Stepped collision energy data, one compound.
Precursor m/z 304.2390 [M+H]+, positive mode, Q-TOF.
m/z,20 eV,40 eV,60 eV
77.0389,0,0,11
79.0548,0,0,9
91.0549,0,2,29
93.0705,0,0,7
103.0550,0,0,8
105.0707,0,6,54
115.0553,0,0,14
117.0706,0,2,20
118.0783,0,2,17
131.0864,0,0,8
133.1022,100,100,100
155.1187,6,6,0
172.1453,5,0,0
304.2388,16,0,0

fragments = 133.1022 C10H13+, 118.0783 C9H10+, 117.0706 C9H9+, 115.0553 C9H7+, 105.0707 C8H9+, 91.0549 C7H7+, 77.0389 C6H5+
formula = C18H29N3O
smiles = Cc1cc(C)c(CNC(=O)N2CCC(CN(C)C)C2)c(C)c1
name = 3-[(dimethylamino)methyl]-N-[(2,4,6-trimethylphenyl)methyl]pyrrolidine-1-carboxamide
